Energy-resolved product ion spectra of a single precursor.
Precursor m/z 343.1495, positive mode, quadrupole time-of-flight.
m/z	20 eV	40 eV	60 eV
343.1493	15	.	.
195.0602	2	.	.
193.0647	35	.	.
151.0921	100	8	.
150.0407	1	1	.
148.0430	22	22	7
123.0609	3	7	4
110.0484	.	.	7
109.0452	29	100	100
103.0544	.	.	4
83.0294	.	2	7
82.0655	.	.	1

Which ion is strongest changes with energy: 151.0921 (C10H12F+) at the low end, 109.0452 (C7H6F+) at the high end.
adduct	[M+H]+
formula	C16H23FN2O3S
smiles	CC(C)C(NC(=O)CN1CCS(=O)(=O)CC1)c1ccc(F)cc1
